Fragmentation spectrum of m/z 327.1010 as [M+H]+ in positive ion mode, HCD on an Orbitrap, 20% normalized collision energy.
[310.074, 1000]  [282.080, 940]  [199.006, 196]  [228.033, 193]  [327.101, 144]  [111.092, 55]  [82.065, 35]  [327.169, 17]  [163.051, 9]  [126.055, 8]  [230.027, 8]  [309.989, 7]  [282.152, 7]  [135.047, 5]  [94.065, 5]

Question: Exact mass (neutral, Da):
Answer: 326.0936
Question: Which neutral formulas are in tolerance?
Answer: C14H18N2O5S (+0.2 ppm), C13H24FO2PS2 (-0.7 ppm), C11H19FN2O6S (-3.3 ppm); 39 CHNOPSFCl formulas within 5 ppm
Question: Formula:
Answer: C14H18N2O5S
Question: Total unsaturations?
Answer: 7
Question: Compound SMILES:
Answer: NC(=O)C1CCN(S(=O)(=O)c2ccc3c(c2)OCCO3)CC1
Question: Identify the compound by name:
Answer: 1-(2,3-dihydro-1,4-benzodioxin-6-ylsulfonyl)piperidine-4-carboxamide
